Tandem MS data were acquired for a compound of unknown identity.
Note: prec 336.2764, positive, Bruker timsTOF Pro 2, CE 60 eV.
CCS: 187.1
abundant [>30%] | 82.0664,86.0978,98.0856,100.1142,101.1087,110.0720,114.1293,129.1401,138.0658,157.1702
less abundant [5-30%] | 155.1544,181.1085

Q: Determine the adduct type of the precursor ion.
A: [M+H]+
Q: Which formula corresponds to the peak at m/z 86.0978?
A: C5H12N+
Q: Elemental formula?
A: C18H33N5O
Q: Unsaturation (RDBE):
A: 5
Q: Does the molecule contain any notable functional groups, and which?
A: tertiary amine; urea; pyrazole
Q: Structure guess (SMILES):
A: Cc1nn(C(C)C)c(C)c1NC(=O)N1CCCN(CC(C)C)CC1
Q: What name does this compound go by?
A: N-[3,5-dimethyl-1-(propan-2-yl)-1H-pyrazol-4-yl]-4-(2-methylpropyl)-1,4-diazepane-1-carboxamide
